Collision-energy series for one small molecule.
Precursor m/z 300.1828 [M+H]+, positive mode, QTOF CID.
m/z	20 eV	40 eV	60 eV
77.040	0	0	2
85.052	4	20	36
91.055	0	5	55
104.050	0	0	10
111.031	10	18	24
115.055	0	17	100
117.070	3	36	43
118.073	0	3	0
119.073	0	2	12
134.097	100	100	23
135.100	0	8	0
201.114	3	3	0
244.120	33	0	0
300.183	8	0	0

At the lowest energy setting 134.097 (C9H12N+) is the base peak; at the highest, 115.055 (C9H7+) is.
1. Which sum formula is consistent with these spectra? C16H21N5O
2. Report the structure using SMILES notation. CC(C)(C)n1cnc(NC(=O)NC2(c3ccccc3)CC2)n1
